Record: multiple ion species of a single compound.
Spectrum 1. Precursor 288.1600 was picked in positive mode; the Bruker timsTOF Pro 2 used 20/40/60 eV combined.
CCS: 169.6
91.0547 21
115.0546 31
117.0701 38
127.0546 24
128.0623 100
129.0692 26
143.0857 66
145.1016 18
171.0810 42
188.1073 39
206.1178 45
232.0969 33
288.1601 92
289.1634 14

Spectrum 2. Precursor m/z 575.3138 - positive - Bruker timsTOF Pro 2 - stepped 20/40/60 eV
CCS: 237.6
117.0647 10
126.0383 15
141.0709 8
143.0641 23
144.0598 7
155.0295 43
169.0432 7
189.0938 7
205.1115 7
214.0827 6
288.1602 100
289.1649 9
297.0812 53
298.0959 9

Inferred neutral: 287.1527 from 288.1600 as [M+H]+, 287.1533 from 575.3138 as [2M+H]+
Q: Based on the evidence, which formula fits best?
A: C17H21NO3
Q: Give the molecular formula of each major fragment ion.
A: from the [M+H]+ precursor, 206.1178 C12H16NO2+; 188.1073 C12H14NO+; 171.0810 C12H11O+; 143.0857 C11H11+; 128.0623 C10H8+
Q: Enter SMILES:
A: C1CC(c2ccccc2C(=O)O)CCN1C(=O)CC1CC1
